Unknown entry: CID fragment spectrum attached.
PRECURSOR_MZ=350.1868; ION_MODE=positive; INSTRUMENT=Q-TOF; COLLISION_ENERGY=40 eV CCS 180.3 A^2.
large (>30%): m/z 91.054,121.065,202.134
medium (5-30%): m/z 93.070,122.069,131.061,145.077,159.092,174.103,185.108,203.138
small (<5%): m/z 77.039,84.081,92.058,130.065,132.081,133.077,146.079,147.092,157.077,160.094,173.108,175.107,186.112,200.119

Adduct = [M+H]+
Formula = C21H23N3O2
Smiles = COc1ccccc1CC(=O)N1CCCN(c2ccccc2C#N)CC1
Name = 2-{4-[2-(2-methoxyphenyl)acetyl]-1,4-diazepan-1-yl}benzonitrile
